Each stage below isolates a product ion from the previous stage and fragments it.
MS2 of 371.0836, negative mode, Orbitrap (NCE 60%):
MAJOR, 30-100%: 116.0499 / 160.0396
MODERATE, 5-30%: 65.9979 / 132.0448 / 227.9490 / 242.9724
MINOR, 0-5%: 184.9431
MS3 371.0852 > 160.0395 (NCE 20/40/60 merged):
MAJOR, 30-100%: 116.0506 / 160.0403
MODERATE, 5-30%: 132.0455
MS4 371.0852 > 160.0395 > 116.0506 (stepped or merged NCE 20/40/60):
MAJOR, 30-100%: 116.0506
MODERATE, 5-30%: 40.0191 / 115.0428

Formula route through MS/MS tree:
C19H13F2N2O4- -(C10H7F2NO2)-> C9H6NO2- -(CO2)-> C8H6N-
{"adduct": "[M-H]-", "formula": "C19H14F2N2O4", "smiles": "O=C(CNC(=O)c1ccccc1)OCc1cc(-c2ccc(F)cc2F)on1"}
